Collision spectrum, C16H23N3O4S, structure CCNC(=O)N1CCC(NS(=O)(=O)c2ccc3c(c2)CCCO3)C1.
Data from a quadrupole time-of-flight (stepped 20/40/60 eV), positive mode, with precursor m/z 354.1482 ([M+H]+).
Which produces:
354.1489	71	C16H24N3O4S+
309.0916	46	C14H17N2O4S+
283.1117	60	C13H19N2O3S+
220.0756	3
197.0276	100	C9H9O3S+
181.0326	12	C9H9O2S+
161.0719	18
149.0605	29
140.1194	10	C7H14N3+
133.0658	58	C9H9O+
115.0552	3	C9H7+
111.0562	3	C5H7N2O+
105.0709	33	C8H9+
105.0346	8	C7H5O+
103.0555	10	C8H7+
79.0555	10	C6H7+
77.0400	9	C6H5+
